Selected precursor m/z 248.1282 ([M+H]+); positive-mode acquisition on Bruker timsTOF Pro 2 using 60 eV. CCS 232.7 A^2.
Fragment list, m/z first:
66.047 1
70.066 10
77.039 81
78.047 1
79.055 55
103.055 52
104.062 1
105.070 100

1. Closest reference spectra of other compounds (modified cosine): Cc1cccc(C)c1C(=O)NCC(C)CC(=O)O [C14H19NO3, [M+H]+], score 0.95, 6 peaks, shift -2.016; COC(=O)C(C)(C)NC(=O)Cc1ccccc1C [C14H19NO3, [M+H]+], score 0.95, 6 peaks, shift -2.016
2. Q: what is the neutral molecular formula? C14H17NO3
3. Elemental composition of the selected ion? C14H18NO3+
4. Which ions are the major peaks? 105.070 C8H9+, 103.055 C8H7+, 79.055 C6H7+, 77.039 C6H5+, 70.066 C4H8N+
5. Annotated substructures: carboxylic acid; amide; benzene ring
6. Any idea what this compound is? 1-[2-(4-methylphenyl)acetamido]cyclobutane-1-carboxylic acid
7. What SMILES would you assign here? C1CC(NC(=O)Cc2ccc(C)cc2)(C(=O)O)C1
